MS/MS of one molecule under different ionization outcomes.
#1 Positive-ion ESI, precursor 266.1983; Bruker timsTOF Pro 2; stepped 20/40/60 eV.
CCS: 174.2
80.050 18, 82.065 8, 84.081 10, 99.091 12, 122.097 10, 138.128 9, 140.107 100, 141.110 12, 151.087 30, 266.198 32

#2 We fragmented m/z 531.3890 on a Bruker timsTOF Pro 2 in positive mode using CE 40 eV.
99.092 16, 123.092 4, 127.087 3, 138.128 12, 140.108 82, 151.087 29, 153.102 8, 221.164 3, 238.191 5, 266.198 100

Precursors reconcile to 265.1910 from 266.1983 as [M+H]+; 265.1909 from 531.3890 as [2M+H]+.
Formula: C13H23N5O
Fragments: from the [2M+H]+ precursor, 266.198 C13H24N5O+; 151.087 C8H11N2O+; 127.087 C6H11N2O+; 123.092 C7H11N2+; 99.092 C5H11N2+
Smiles: n1nc(C(=O)N2CCNC(C)C2)cn1CCC(C)C
